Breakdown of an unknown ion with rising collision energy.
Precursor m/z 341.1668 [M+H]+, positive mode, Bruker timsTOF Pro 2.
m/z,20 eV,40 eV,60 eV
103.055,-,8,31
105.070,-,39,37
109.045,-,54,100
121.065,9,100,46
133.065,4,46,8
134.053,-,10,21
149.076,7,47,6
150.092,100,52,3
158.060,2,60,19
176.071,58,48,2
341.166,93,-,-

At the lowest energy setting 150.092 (C9H12NO+) is the base peak; at the highest, 109.045 (C7H6F+) is.
Q: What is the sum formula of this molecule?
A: C20H21FN2O2
Q: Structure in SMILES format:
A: O=C(NC1CC(c2ccccc2F)C1)N1CCc2ccc(O)cc2C1
